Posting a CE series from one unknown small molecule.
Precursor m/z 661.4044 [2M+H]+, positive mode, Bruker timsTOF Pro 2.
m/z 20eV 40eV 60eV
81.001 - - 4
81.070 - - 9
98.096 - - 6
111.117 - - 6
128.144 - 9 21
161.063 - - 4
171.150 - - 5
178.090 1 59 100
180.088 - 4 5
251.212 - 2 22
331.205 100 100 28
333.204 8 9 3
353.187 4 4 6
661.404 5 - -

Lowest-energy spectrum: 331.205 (C16H31N2O3S+) on top. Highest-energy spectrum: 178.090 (C7H16NO2S+) on top.
From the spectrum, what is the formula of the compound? C16H30N2O3S
2D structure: CC1CCCCC1CNC(=O)NC1CCCC(S(C)(=O)=O)C1
